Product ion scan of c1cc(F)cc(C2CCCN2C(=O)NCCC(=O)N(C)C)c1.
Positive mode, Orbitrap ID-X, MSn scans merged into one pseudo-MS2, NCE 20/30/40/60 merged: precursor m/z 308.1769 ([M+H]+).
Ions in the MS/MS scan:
above 30% of base peak: 83.029, 109.045 [C7H6F+], 149.076 [C10H10F+], 166.103 [C10H13FN+], 192.082 [C11H11FNO+], 263.119 [C14H16FN2O2+] | 5-30%: 57.013, 59.029, 63.023, 69.033 [C4H5O+], 72.044 [C3H6NO+], 100.076 [C5H10NO+], 133.045 [C9H6F+], 134.053 [C9H7F+], 143.081 [C6H11N2O2+], 221.108 [C12H14FN2O+]
